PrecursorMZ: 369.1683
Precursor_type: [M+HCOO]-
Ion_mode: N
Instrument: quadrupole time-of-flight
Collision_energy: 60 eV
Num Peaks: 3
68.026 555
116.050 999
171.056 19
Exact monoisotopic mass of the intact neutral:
324.1699
Molecular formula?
C17H20N6O
Detected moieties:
nitrile; urea; benzene ring; piperidine
Propose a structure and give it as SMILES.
N#Cc1cccc(CCNC(=O)N2CCCC(n3cncn3)C2)c1
Annotated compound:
N-[2-(3-cyanophenyl)ethyl]-3-(1H-1,2,4-triazol-1-yl)piperidine-1-carboxamide
